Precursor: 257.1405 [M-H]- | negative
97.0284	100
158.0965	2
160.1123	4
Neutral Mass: 258.1481
Formula: C14H18N4O
Fragments: 160.1123 C11H14N-, 97.0284 C3H3N3O-
Groups: aniline nitrogen; benzene ring
Name: 5-[(7,8-dimethyl-1,2,3,4-tetrahydroquinolin-1-yl)methyl]-2,3-dihydro-1H-1,2,4-triazol-3-one
Smiles: Cc1ccc2c(c1C)N(Cc1nc(=O)[nH][nH]1)CCC2
Instrument: Bruker timsTOF Pro 2
Collision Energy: 40 eV
Ccs: 168.1
